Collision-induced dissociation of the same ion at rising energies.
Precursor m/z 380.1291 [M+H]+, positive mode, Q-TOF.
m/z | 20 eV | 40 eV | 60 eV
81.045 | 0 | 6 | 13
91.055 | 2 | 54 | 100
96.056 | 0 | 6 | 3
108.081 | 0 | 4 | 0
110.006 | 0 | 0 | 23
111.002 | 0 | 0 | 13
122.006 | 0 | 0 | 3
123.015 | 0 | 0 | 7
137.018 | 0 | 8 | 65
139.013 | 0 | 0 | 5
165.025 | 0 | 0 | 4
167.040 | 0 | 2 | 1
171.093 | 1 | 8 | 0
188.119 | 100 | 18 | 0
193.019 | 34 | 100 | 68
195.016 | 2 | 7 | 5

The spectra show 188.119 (C11H14N3+) as the strongest signal at low energy, with 91.055 (C7H7+) taking its place at high energy.
fragments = 193.019 C7H5N4OS+, 188.119 C11H14N3+, 91.055 C7H7+, 81.045 C4H5N2+
formula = C18H17N7OS
smiles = O=C(Nc1c[nH]nc1-c1nccs1)N(Cc1ccccc1)Cc1cc[nH]n1
